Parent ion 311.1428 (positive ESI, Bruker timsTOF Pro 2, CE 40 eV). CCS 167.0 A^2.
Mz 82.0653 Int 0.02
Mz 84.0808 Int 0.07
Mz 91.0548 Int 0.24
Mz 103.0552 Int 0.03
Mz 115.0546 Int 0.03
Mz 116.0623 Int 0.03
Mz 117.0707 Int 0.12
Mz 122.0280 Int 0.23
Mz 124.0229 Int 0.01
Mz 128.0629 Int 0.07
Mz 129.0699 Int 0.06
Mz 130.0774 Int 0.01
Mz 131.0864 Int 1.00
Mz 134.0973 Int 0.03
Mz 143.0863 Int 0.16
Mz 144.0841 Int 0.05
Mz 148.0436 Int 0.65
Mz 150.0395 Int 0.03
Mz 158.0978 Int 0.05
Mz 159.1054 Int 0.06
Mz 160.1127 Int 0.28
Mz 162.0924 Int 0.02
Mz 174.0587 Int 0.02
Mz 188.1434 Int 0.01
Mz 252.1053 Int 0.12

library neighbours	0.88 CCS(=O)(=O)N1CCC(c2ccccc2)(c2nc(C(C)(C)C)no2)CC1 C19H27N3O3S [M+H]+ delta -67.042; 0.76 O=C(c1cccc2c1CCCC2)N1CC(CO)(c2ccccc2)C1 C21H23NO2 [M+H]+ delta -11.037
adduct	[M+H]+
neutral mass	310.1351
formula	C15H22N2O3S
diagnostic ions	84.0808 = tetrahydropyridinium (piperidine type)
rdbe	6
smiles	CCS(=O)(=O)N1CCC(C(=O)NC)(c2ccccc2)CC1
